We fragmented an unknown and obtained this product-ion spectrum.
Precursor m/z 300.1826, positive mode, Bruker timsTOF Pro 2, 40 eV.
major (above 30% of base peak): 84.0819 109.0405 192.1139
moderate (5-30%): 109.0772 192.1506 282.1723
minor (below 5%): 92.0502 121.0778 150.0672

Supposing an [M+H]+ ion, M works out to 300.1826 - 1.0073 = 299.1753 Da.
My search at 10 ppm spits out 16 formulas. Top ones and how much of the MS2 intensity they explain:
C13H22FN5O2 -1.4 ppm, 100%
C16H21N5O +2.4 ppm, 100%
C14H26N3O2P -3.1 ppm, 100%
Candidate C16H21N5O preferred (+2.4 ppm, RDBE 9); candidates such as C13H22FN5O2 achieve the same coverage only with more heteroatom kinds.
Product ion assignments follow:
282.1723 C16H20N5+, loss of water (H2O)
192.1139 C10H14N3O+, loss of C6H8N2
109.0772 C6H9N2+, loss of C10H13N3O
109.0405 C5H5N2O+, loss of C11H17N3
84.0819 C5H10N+, loss of C11H12N4O
Portions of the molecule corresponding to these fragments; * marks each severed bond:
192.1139 *CC1CCCN1C(=O)c1cn[nH]c1C
109.0772 *Nc1cccc(C)n1
109.0405 *C(=O)c1cn[nH]c1C
84.0819 *CC1CCCN1*
Identified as 6-methyl-N-{[1-(5-methyl-1H-pyrazole-4-carbonyl)pyrrolidin-2-yl]methyl}pyridin-2-amine (C16H21N5O); SMILES: Cc1cccc(NCC2CCCN2C(=O)c2cn[nH]c2C)n1
The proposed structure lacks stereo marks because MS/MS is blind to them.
